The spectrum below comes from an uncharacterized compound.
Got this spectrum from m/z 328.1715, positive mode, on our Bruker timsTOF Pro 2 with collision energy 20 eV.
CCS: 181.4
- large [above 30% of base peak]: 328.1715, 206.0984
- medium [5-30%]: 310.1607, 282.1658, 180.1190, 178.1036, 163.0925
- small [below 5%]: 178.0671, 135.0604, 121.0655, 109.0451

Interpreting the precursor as [M+H]+ gives M = 328.1715 - 1.0073, i.e. 327.1642 Da.
Against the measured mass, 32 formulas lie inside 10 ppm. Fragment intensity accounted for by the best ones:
C20H22FNO2 +2.3 ppm, 100%
C10H20F3N7O2 +3.6 ppm, 93%
C13H19F2N7O +7.1 ppm, 95%
C15H25N3O3S +7.8 ppm, 90%
C17H26FNO2S -8.0 ppm, 94%
Note: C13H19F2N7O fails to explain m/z 282.1658, but C20H22FNO2 accounts for it as C19H21FN+.
Taking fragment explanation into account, C20H22FNO2 ranks highest (+2.3 ppm; RDBE 10).
Identify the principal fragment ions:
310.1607 C20H21FNO+, loss of water (H2O)
282.1658 C19H21FN+, loss of CH2O2
206.0984 C12H13FNO+, loss of C8H10O
180.1190 C11H15FN+, loss of C9H8O2
178.1036 C11H13FN+, loss of C9H10O2
178.0671 C10H9FNO+, loss of C10H14O
163.0925 C11H12F+, loss of C9H11NO2
Assign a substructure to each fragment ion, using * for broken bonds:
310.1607 *C(Cc1ccccc1)C(=O)N1CCC(c2ccc(F)cc2)CC1
206.0984 *C(=O)N1CCC(c2ccc(F)cc2)CC1
180.1190 *N1CCC(c2ccc(F)cc2)CC1
178.1036 *N1CCC(c2ccc(F)cc2)CC1
This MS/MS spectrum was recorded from O=C(C(O)Cc1ccccc1)N1CCC(c2ccc(F)cc2)CC1, which has the formula C20H22FNO2.
